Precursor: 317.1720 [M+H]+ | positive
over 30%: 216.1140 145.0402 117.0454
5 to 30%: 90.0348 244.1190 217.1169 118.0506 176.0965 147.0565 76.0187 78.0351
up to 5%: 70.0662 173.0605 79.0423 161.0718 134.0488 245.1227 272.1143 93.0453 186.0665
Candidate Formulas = C15H20N6O2 (-0.2 ppm), C10H21ClN10 (+2.5 ppm), C23H21F (+6.3 ppm), C19H24O4 (-8.7 ppm); 31 CHNOPSFCl formulas within 10 ppm
Formula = C15H20N6O2
Precursor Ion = C15H21N6O2+
Fragments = 244.1190 C12H14N5O+; 216.1140 C12H14N3O+; 90.0348 C6H4N+
Smiles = CCNC(=O)C(NC(=O)c1cncc(-n2ccnn2)c1)C(C)C
Name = (2S)-N-ethyl-3-methyl-2-{[5-(1H-1,2,3-triazol-1-yl)pyridin-3-yl]formamido}butanamide
Instrument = Bruker timsTOF Pro 2
Collision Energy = stepped 20/40/60 eV
Ccs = 251.3
